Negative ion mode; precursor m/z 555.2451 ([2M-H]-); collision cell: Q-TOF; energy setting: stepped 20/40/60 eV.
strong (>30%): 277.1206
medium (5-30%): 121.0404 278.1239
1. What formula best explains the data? C14H18N2O4
2. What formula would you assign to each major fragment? 277.1206 C14H17N2O4-; 121.0404 C6H5N2O-
3. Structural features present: carboxylic acid, amide, pyridine
4. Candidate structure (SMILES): O=C(NCC(C(=O)O)C1CCOCC1)c1ccncc1
